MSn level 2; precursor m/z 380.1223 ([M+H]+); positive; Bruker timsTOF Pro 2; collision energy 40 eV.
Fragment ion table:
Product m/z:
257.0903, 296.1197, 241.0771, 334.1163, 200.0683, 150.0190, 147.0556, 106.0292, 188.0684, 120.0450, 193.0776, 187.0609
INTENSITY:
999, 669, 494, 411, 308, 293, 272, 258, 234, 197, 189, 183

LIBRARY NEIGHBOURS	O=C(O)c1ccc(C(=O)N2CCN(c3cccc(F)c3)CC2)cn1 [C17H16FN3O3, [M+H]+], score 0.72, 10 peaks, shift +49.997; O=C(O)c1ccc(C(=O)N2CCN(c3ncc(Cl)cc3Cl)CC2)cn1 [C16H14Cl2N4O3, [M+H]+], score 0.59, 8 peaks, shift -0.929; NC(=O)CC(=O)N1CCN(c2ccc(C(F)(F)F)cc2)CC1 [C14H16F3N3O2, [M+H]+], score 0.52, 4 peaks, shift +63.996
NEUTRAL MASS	379.1144
FORMULA	C18H16F3N3O3
FRAGMENTS	334.1163 C17H15F3N3O+; 296.1197 C17H15FN3O+; 257.0903 C12H12F3N2O+
SMILES	O=C(O)c1ccc(C(=O)N2CCN(c3ccc(C(F)(F)F)cc3)CC2)cn1
